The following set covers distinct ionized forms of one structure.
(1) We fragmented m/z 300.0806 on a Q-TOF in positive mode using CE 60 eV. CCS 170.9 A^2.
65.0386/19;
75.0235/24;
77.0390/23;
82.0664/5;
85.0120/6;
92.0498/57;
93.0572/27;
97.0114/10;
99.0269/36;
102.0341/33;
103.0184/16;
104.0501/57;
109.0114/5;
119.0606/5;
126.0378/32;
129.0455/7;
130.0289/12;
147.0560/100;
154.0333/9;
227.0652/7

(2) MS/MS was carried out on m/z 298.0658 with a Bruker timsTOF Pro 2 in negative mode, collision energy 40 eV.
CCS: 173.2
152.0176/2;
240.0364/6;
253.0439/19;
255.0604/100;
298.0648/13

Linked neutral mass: 299.0733 from 300.0806 as [M+H]+, 299.0731 from 298.0658 as [M-H]-
formula	C15H13N3O2S
fragments	from the [M+H]+ precursor, 104.0501 C7H6N+, 102.0341 C7H4N+, 93.0572 C6H7N+, 92.0498 C6H6N+, 75.0235 C6H3+
smiles	Cc1sc2nc(-c3cccc(C(N)=O)c3)[nH]c(=O)c2c1C
name	3-{5,6-dimethyl-4-oxo-3H,4H-thieno[2,3-d]pyrimidin-2-yl}benzamide
